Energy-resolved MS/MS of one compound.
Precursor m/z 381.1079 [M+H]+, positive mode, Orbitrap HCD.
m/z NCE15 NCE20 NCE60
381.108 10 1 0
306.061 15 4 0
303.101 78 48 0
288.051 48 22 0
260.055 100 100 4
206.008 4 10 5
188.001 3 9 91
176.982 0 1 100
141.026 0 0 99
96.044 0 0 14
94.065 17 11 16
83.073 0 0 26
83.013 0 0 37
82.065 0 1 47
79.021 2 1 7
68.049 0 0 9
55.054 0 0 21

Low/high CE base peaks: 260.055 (C11H12F2NO2S+) / 176.982 (C6H3F2O2S+).
Which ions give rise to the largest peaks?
288.051 C12H12F2NO3S+, 260.055 C11H12F2NO2S+, 176.982 C6H3F2O2S+, 96.044 C5H6NO+, 94.065 C6H8N+, 83.073 C5H9N+, 82.065 C5H8N+, 55.054 C4H7+
Formula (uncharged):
C18H18F2N2O3S
Propose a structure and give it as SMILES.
O=C(Nc1ccccc1)C1CCN(S(=O)(=O)c2cccc(F)c2F)CC1
